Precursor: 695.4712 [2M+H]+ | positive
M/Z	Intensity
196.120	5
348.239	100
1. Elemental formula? C18H29N5O2
2. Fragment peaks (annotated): 348.239 C18H30N5O2+, 196.120 C8H14N5O+
3. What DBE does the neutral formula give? 7
4. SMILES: CCC(CC1CCCC1)C(=O)N(C)Cc1nnc2n1CCN(C)C2=O
5. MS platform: Bruker timsTOF Pro 2
6. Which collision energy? 40 eV
7. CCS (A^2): 267.6
